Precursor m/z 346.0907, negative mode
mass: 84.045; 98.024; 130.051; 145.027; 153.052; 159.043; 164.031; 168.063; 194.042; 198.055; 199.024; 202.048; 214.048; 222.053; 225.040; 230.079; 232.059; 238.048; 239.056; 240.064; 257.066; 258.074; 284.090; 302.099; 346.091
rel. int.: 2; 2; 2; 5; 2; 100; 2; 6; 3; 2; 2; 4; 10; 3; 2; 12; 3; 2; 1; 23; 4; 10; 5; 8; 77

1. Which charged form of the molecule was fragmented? [M-H]-
2. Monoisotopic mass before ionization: 347.0981
3. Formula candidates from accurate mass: C15H16F3NO5 (-0.2 ppm), C10H22NO10P (-0.4 ppm), C9H17F3N5O4P (+2.7 ppm), C18H21NO2S2 (-9.8 ppm); 86 CHNOPSFCl formulas within 10 ppm
4. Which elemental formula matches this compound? C15H16F3NO5
5. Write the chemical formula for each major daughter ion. 240.064 C12H9F3NO-, 230.079 C11H11F3NO-, 159.043 C8H6F3-
6. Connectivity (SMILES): O=C(O)CN(Cc1ccc(C(F)(F)F)cc1)C(=O)C1COCCO1
7. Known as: 2-[1-(1,4-dioxan-2-yl)-N-{[4-(trifluoromethyl)phenyl]methyl}formamido]acetic acid
8. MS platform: Bruker timsTOF Pro 2
9. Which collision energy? 20/40/60 eV combined
10. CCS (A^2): 195.1
